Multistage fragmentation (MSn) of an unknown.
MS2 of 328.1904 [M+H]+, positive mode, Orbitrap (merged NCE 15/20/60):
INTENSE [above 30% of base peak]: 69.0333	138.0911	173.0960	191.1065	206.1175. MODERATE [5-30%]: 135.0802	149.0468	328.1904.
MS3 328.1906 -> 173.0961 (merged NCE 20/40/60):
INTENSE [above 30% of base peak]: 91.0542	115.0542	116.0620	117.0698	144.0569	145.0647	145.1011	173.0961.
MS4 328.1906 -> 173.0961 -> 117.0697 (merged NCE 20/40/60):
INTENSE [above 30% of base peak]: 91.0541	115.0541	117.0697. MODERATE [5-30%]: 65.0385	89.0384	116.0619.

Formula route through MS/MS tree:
C20H26NO3+ -(C8H13NO2)-> C12H13O+ -(C3H4O)-> C9H9+
- Predicted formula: C20H25NO3
- In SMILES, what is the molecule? CCc1ccc(OCCCC(=O)Nc2cc(C)ccc2OC)cc1
